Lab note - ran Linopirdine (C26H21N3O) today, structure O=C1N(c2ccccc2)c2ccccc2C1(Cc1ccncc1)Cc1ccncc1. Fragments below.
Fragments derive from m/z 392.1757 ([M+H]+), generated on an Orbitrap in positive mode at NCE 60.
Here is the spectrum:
strong (>30%): 271.123 93.057
medium (5-30%): 299.118 222.091 79.041
weak (<5%): 300.127 195.091 180.080 92.049
